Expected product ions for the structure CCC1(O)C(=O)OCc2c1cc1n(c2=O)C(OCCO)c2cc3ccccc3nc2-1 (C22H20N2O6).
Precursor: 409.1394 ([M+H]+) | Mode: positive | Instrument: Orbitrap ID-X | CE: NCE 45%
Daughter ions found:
s (over 30%): 275.1190 [C18H15N2O+] / 303.1142 [C19H15N2O2+]
m (5 to 30%): 218.0845 [C15H10N2+] / 219.0924 [C15H11N2+] / 236.0952 [C15H12N2O+] / 277.0982 [C17H13N2O2+] / 347.1036 [C20H15N2O4+] / 247.0873 [C16H11N2O+] / 305.1295 [C19H17N2O2+] / 273.0671 [C17H9N2O2+] / 247.1234 [C17H15N2+] / 291.1146 [C18H15N2O2+]
